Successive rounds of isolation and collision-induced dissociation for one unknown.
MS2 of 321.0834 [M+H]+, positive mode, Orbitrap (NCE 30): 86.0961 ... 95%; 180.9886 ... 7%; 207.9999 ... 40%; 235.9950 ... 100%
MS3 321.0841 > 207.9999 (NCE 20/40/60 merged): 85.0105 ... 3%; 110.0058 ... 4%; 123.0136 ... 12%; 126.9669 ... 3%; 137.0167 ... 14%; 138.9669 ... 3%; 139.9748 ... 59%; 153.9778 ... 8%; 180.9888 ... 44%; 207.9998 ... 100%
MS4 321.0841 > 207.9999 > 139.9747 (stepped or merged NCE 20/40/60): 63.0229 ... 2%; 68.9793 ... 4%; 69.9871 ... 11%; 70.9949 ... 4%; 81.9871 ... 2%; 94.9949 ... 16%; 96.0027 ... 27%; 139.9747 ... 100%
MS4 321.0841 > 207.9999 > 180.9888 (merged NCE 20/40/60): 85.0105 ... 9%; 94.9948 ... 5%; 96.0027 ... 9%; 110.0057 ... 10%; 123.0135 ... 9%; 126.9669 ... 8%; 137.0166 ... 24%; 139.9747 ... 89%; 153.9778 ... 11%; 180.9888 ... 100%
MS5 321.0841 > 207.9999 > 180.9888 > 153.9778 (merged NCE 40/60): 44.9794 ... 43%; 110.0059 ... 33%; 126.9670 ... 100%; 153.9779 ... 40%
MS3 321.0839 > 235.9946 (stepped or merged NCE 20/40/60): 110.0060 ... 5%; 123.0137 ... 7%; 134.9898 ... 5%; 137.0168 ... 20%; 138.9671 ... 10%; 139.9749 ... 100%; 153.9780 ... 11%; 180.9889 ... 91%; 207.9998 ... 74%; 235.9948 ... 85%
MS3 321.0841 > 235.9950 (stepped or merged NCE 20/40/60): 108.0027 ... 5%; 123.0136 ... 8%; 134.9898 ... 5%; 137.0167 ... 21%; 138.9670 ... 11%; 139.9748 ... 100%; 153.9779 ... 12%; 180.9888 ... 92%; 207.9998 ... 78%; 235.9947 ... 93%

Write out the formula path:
C14H17N4OS2+ -(C6H11NO)-> C8H6N3S2+ -(CHN)-> C7H5N2S2+ -(CHN)-> C6H4NS2+
C14H17N4OS2+ -(C5H11N)-> C9H6N3OS2+
C14H17N4OS2+ -(C5H11N)-> C9H6N3OS2+
{"formula": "C14H16N4OS2", "smiles": "Oc1c(C(c2ccsc2)N2CCCCC2)sc2ncnn12"}
